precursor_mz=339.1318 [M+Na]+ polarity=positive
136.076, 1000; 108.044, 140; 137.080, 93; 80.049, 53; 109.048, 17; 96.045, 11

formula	C17H20N2O4
rdbe	9
groups	ester, pyridine
smiles	O=C(OCCCn1ccccc1=O)c1noc2c1CCCCC2
instrument	Bruker timsTOF Pro 2
collision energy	40 eV
ccs	180.7
